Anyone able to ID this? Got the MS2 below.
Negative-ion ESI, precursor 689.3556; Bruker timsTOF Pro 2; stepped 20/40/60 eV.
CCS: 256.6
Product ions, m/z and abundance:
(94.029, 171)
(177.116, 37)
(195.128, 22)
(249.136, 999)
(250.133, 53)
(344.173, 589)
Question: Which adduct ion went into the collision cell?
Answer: [2M-H]-
Question: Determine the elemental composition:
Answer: C17H23N5O3
Question: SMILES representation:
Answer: CCCc1n[nH]c(C2CN(C(=O)CCn3ccccc3=O)CCO2)n1
